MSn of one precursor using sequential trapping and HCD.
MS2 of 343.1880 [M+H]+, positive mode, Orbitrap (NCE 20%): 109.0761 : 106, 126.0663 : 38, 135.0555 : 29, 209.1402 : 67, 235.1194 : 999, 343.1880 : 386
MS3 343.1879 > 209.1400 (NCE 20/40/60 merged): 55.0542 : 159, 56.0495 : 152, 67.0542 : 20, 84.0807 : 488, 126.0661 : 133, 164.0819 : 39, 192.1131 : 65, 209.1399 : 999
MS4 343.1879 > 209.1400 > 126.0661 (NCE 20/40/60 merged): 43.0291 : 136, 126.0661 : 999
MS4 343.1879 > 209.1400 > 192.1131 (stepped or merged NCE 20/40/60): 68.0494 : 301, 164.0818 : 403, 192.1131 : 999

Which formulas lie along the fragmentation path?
C17H23N6O2+ -(C7H6N2O)-> C10H17N4O+ -(C5H9N)-> C5H8N3O+
C17H23N6O2+ -(C7H6N2O)-> C10H17N4O+ -(H3N)-> C10H14N3O+
Question: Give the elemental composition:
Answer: C17H22N6O2
Question: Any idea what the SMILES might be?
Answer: O=C(NCc1ccncc1)N1CCC(n2nc(C3CC3)[nH]c2=O)CC1
